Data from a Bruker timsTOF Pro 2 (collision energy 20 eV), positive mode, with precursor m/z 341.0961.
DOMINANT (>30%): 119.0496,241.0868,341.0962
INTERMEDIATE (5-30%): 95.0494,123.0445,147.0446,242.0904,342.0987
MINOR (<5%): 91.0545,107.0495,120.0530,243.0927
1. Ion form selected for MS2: [M+H]+
2. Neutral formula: C18H16N2O3S
3. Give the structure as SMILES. O=C(Nc1nccs1)c1ccccc1OCCOc1ccccc1
